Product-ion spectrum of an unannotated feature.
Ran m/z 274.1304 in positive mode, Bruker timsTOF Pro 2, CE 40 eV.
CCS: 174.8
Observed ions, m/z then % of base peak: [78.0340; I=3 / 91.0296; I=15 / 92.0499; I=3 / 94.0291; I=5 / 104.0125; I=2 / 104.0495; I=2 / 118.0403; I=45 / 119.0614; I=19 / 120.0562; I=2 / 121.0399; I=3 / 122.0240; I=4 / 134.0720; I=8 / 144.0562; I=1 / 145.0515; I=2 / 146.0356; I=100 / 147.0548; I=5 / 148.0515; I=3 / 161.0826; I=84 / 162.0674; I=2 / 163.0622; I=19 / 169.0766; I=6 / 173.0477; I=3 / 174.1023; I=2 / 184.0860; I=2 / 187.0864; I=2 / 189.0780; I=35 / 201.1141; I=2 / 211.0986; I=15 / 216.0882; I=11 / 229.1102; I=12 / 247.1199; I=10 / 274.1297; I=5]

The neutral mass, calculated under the [M+H]+ assumption, is 274.1304 - 1.0073 = 273.1231 Da.
Exam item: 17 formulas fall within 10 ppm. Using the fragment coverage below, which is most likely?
C13H15N5O2 +2.0 ppm, 100%
C11H20N3O3P -4.0 ppm, 61%
C8H16ClN9 +5.1 ppm, 56%
C12H19NO6 +6.9 ppm, 51%
C8H21FN3O4P -8.2 ppm, 34%
Formula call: C13H15N5O2 | +2.0 ppm | RDBE 9
Sub-formulas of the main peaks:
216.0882 C10H10N5O+, loss of C3H6O
169.0766 C11H9N2+, loss of C2H7N3O2
147.0548 C8H7N2O+, loss of C5H9N3O
119.0614 C7H7N2+, loss of C6H9N3O2
94.0291 C5H4NO+, loss of C8H12N4O
91.0296 C5H3N2+, loss of C8H13N3O2
78.0340 C5H4N+, loss of C8H12N4O2
Taken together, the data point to N-[(1r,3s)-3-hydroxy-3-methylcyclobutyl]-2-(1H-1,2,4-triazol-1-yl)pyridine-4-carboxamide (C13H15N5O2; CC1(O)CC(NC(=O)c2ccnc(-n3cncn3)c2)C1).
